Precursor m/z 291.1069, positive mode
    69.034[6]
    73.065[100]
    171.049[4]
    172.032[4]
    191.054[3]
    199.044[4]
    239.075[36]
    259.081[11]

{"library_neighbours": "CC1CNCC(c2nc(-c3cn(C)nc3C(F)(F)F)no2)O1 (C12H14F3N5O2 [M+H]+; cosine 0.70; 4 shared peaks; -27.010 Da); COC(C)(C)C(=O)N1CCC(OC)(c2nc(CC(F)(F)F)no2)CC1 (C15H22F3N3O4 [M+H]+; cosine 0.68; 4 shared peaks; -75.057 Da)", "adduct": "[M+H]+", "candidate_formulas": "C12H17F2N2O2P (+0.2 ppm), C11H13F3N4O2 (+1.9 ppm), C16H18O3S (+6.7 ppm), C11H19ClN4OS (+9.7 ppm); 35 CHNOPSFCl formulas within 10 ppm", "formula": "C11H13F3N4O2", "smiles": "COC(C)(C)c1nc(-c2cn(C)nc2C(F)(F)F)no1", "name": "5-(2-methoxypropan-2-yl)-3-[1-methyl-3-(trifluoromethyl)-1H-pyrazol-4-yl]-1,2,4-oxadiazole", "instrument": "Bruker timsTOF Pro 2", "collision_energy": "20/40/60 eV combined", "ccs": "156.2"}
